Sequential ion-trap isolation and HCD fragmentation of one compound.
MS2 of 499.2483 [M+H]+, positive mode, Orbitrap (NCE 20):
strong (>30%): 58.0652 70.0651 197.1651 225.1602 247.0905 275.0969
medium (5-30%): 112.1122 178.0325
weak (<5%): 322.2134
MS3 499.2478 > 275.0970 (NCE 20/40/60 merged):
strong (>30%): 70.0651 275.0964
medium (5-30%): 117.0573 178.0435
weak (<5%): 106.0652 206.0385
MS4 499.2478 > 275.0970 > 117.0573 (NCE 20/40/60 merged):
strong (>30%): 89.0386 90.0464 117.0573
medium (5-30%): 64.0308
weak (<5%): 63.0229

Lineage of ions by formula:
C25H35N6O3S+ -(C12H20N2O2)-> C13H15N4OS+ -(C5H8N3OS)-> C8H7N+
Q: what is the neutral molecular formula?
C25H34N6O3S
Translate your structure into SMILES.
CNC(C)C(=O)NC(C(=O)N1CCCC1C(=O)Nc1snnc1-c1ccccc1)C1CCCCC1
